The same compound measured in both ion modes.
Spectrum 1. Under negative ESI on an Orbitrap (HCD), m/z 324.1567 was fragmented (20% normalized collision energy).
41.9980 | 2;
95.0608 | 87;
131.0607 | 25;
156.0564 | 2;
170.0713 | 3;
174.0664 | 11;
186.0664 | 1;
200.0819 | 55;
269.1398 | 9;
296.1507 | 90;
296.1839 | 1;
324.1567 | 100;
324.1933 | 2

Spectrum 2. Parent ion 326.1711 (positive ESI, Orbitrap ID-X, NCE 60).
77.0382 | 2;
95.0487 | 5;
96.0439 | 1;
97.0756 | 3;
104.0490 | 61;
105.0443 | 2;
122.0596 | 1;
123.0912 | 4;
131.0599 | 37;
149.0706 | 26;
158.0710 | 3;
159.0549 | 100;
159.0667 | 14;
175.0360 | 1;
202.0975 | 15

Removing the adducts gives 325.1640 from 324.1567 as [M-H]-, 325.1638 from 326.1711 as [M+H]+.
What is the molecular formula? C16H19N7O
Annotate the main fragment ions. from the [M+H]+ precursor, 159.0667 C8H7N4+; 149.0706 C8H9N2O+; 123.0912 C7H11N2+; 104.0490 C7H6N+
Structural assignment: Cc1cc(C)n(CCNC(=O)c2ccc(C)c(-n3cnnn3)c2)n1
Common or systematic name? EiM08-40251
